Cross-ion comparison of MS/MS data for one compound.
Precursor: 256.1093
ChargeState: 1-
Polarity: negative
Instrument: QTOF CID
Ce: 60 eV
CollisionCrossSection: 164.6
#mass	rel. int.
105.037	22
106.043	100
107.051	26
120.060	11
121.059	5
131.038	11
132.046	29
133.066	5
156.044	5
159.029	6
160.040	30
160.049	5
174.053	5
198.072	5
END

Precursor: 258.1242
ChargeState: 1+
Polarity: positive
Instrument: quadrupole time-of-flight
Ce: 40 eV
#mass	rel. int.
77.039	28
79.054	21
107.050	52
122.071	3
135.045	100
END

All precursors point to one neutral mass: 257.1166 from 256.1093 as [M-H]-; 257.1169 from 258.1242 as [M+H]+.
Elemental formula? C14H15N3O2. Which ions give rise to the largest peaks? from the [M-H]- precursor, 160.040 C9H6NO2-; 156.044 C10H6NO-; 132.046 C8H6NO-; 131.038 C8H5NO-; 107.051 C7H7O-. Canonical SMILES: Cc1ccc(C(=O)N2CCCc3n[nH]cc32)cc1O.
